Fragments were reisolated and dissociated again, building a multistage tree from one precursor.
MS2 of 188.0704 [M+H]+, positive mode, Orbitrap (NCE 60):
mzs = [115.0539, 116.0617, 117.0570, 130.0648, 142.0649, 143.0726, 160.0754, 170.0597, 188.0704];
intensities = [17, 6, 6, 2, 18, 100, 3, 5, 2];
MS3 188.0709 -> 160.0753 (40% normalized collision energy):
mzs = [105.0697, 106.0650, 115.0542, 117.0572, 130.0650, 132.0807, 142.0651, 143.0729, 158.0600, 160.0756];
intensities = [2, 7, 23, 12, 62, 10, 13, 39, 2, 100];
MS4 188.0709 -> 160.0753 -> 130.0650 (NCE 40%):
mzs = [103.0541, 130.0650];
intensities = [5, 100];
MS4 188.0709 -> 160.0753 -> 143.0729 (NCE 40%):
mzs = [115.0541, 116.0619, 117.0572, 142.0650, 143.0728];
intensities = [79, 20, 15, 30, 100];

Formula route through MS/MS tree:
C11H10NO2+ -(CO)-> C10H10NO+ -(CH2O)-> C9H8N+
C11H10NO2+ -(CO)-> C10H10NO+ -(HO)-> C10H9N+
1. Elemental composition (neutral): C11H9NO2
2. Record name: 2-(QUINOLIN-3-YL)ACETIC ACID
3. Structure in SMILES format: O=C(O)Cc1cnc2ccccc2c1
